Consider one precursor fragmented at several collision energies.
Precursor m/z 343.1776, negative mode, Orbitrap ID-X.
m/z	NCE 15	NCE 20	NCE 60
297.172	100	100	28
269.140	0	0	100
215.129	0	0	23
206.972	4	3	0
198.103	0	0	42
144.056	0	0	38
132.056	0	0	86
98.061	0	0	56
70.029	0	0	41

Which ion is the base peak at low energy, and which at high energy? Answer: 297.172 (C17H21N4O-) and 269.140 (C15H17N4O-), respectively.
{"adduct": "[M+HCOO]-", "formula": "C17H22N4O", "smiles": "O=C(NC1CCN(c2nc3ccccc3[nH]2)CC1)C1CCC1"}
